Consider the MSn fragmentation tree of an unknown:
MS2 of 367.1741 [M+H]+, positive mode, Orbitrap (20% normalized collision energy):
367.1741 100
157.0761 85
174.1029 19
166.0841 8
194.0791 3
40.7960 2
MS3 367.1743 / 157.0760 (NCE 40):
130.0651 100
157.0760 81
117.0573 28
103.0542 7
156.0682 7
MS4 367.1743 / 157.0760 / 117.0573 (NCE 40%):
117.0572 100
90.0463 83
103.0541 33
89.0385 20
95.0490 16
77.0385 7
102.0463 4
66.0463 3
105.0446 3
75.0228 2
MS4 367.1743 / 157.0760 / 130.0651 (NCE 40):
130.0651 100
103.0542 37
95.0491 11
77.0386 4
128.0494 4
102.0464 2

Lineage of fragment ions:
C18H22F3N4O+, minus C8H13F3N2O gives C10H9N2+, minus C2H2N gives C8H7N+
C18H22F3N4O+, minus C8H13F3N2O gives C10H9N2+, minus CHN gives C9H8N+
Question: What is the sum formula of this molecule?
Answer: C18H21F3N4O
Question: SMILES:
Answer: O=C(NCc1ccccc1-n1cccn1)C1CCCN(CC(F)(F)F)C1
